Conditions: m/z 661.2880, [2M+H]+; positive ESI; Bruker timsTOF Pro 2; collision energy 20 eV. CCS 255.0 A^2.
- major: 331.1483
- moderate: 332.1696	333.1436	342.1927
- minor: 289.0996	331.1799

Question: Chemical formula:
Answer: C15H23FN2O3S
Question: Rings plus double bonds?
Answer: 5
